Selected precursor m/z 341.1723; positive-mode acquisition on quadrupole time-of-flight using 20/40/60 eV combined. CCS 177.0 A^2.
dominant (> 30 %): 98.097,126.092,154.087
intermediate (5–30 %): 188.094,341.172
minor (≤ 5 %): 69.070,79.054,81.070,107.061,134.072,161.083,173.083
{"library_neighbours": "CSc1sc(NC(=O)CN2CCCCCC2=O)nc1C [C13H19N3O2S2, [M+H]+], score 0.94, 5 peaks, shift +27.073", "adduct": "[M+H]+", "formula": "C17H20N6O2", "fragments": "188.094 C9H10N5+; 126.092 C7H12NO+; 98.097 C6H12N+", "groups": "lactam, pyrazole, pyrimidine", "smiles": "Cc1cc(C)n2ncc(-c3noc(CN4CCCCCC4=O)n3)c2n1"}
